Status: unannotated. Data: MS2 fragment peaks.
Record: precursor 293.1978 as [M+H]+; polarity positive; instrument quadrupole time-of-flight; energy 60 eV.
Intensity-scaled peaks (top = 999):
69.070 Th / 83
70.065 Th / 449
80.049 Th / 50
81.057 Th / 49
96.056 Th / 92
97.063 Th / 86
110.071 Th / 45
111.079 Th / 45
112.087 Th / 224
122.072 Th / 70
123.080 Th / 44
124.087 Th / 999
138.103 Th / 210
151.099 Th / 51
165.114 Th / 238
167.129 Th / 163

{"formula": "C15H24N4O2", "rdbe": "6", "groups": "amide", "smiles": "O(CC(=O)N1CCn2c(nnc2C(C)C)C1)C1CCCC1"}
